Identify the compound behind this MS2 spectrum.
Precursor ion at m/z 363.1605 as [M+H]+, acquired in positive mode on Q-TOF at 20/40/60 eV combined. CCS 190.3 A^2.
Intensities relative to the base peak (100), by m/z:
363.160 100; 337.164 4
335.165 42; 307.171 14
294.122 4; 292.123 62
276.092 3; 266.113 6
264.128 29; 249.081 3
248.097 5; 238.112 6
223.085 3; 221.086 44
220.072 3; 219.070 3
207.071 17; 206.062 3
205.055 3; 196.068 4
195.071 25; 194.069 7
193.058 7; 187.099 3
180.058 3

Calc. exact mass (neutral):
362.1525
Major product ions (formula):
335.165 C15H23N6OS+; 292.123 C13H18N5OS+; 264.128 C12H18N5S+; 221.086 C10H13N4S+; 195.071 C8H11N4S+
m/z 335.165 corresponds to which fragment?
C15H23N6OS+
Which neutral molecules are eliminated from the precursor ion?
CO (carbon monoxide) to 335.165
Identify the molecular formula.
C16H22N6O2S
Which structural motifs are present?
lactam; aniline nitrogen; thioether; piperazine; pyrimidine
Structure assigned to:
3-methyl-4-[4-(2-methyl-3-oxopiperazin-1-yl)-6H,7H-thieno[3,2-d]pyrimidin-2-yl]piperazin-2-one
Structure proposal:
CC1C(=O)NCCN1c1nc2c(c(N3CCNC(=O)C3C)n1)SCC2
